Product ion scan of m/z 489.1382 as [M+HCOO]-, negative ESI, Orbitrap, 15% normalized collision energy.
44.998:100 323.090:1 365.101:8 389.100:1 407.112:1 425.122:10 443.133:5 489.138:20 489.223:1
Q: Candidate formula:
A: C24H25FO5S
Q: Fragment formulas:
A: 443.133 C24H24FO5S-, 425.122 C24H22FO4S-
Q: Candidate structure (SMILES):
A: c1cc(-c2ccc(Cc3cc(C4OC(CO)C(O)C(O)C4O)ccc3C)s2)ccc1F
Q: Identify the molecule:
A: Canagliflozin
